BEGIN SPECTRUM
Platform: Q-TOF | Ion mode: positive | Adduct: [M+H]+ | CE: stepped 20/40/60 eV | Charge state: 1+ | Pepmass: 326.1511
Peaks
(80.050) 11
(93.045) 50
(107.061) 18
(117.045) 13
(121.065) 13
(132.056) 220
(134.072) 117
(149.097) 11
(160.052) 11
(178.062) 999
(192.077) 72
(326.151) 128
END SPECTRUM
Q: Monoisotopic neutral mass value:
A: 325.1426
Q: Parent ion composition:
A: C18H20N3O3+
Q: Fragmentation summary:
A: 178.062 C8H8N3O2+, 134.072 C7H8N3+, 132.056 C7H6N3+
Q: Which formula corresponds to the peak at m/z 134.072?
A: C7H8N3+
Q: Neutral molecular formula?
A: C18H19N3O3
Q: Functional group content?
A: ester; methoxy; benzene ring; pyridine; imidazole
Q: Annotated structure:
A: COc1ccccc1CC(C)OC(=O)c1cnc2c(c1)ncn2C
Q: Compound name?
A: 1-(2-methoxyphenyl)propan-2-yl 3-methyl-3H-imidazo[4,5-b]pyridine-6-carboxylate
